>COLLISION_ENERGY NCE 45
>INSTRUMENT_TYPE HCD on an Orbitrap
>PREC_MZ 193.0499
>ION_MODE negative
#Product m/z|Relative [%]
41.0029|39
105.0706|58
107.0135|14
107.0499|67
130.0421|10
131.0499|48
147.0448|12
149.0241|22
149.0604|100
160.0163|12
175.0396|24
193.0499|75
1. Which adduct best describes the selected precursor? [M-H]-
2. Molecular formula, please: C10H10O4
3. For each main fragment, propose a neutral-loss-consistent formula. 149.0604 C9H9O2-; 131.0499 C9H7O-; 107.0499 C7H7O-; 105.0706 C8H9-; 41.0029 C2HO-
4. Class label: Benzene and substituted derivatives / Benzoic acids and derivatives
5. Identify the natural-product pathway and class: Shikimates and Phenylpropanoids > Coumarins > Isocoumarins
6. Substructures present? lactone, phenol, benzene ring
7. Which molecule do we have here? 6-Hydroxymellein
8. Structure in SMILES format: c12c(O)cc(O)cc1CC(C)OC2=O
